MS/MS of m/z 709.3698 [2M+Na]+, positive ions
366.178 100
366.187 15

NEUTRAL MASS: 343.1896
FORMULA: C19H25N3O3
INSTRUMENT: Bruker timsTOF Pro 2
COLLISION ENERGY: 20 eV
CCS: 263.0
